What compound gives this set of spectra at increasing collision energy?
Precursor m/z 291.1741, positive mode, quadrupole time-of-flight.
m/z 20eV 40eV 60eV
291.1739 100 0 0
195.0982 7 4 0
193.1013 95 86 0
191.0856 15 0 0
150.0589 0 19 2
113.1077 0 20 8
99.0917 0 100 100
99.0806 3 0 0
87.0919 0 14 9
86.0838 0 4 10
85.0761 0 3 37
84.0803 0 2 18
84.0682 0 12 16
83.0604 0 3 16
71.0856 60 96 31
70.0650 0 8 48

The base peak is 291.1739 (C13H27N2O3S+) when the collision energy is low and 99.0917 (C5H11N2+) when it is high.
1. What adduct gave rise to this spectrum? [M+H]+
2. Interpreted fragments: 193.1013 C7H17N2O2S+; 191.0856 C7H15N2O2S+; 150.0589 C5H12NO2S+; 113.1077 C6H13N2+; 99.0917 C5H11N2+; 87.0919 C4H11N2+; 86.0838 C4H10N2+; 85.0761 C4H9N2+
3. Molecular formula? C13H26N2O3S
4. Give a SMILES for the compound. CCC(C)(C)C(=O)N1CCN(CCS(C)(=O)=O)CC1
5. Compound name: 1-[4-(2-methanesulfonylethyl)piperazin-1-yl]-2,2-dimethylbutan-1-one
